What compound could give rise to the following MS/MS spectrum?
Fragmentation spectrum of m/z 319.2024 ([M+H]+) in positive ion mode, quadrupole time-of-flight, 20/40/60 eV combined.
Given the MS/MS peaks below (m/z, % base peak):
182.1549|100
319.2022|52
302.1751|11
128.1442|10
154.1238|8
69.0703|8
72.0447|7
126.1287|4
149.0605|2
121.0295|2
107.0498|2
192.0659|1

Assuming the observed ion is [M+H]+, M is 319.2024 - 1.0073 = 318.1951 Da.
Only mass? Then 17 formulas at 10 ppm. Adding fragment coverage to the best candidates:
C11H26N8OS +0.3 ppm, 100%
C18H26N2O3 +2.5 ppm, 100%
C13H27ClN6O +5.1 ppm, 99%
C12H27N6O2P +5.7 ppm, 97%
Fragment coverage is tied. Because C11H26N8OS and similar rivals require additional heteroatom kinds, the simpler C18H26N2O3 is chosen (+2.5 ppm; RDBE 7).
Fragment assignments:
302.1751 C18H24NO3+, loss of ammonia (H3N)
182.1549 C11H20NO+, loss of C7H7NO2
154.1238 C9H16NO+, loss of C9H11NO2
128.1442 C8H18N+, loss of C10H9NO3
126.1287 C8H16N+, loss of C10H11NO3
72.0447 C3H6NO+, loss of C15H21NO2
69.0703 C5H9+, loss of C13H18N2O3
Hence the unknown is CC1CCCC(C)N(C(=O)CCOc2ccc(C(N)=O)cc2)C1, corresponding to C18H26N2O3.
